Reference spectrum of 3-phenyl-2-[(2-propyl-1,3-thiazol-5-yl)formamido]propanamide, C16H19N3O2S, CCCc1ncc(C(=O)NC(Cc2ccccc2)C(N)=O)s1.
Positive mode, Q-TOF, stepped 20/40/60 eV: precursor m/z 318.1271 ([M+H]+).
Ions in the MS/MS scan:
**+++ (above 30% of base peak)** 318.1276	273.1062	128.0532	99.0139
**++ (5-30%)** 275.1040	154.0328	127.0454	84.9981
Collision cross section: 181.8
